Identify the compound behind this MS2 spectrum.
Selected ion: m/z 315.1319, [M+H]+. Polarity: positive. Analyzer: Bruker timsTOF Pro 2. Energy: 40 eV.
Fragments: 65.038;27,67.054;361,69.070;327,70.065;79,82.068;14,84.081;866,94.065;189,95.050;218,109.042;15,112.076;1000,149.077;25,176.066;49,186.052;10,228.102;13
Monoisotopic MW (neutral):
314.1242
Determine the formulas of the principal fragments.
176.066 C8H9F3N+, 112.076 C6H10NO+, 95.050 C6H7O+, 94.065 C6H8N+, 84.081 C5H10N+, 70.065 C4H8N+, 69.070 C5H9+, 67.054 C5H7+
What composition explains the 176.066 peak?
C8H9F3N+
Empirical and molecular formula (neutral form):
C15H17F3N2O2
Which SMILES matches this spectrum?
Cc1c(NC(=O)C2CCCCC(=O)N2)cccc1C(F)(F)F
